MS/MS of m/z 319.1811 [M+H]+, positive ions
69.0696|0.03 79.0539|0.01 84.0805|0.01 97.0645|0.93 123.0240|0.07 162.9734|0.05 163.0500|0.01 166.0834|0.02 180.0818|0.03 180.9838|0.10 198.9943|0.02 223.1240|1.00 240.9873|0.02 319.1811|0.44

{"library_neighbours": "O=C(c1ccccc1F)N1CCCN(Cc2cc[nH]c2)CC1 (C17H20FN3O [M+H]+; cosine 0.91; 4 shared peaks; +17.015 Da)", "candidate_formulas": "C15H27ClF4 (+0.3 ppm), C18H23FN2O2 (-1.7 ppm), C11H20F2N8O (+3.2 ppm), C13H26F4N2S (-4.6 ppm); 14 CHNOPSFCl formulas within 5 ppm", "formula": "C18H23FN2O2", "fragments": "223.1240 C12H16FN2O+; 123.0240 C7H4FO+; 97.0645 C6H9O+", "groups": "amide, benzene ring, aryl fluoride", "smiles": "CC1(C)CC1C(=O)N1CCCN(C(=O)c2ccc(F)cc2)CC1", "instrument": "Orbitrap ID-X", "collision_energy": "NCE 20%"}
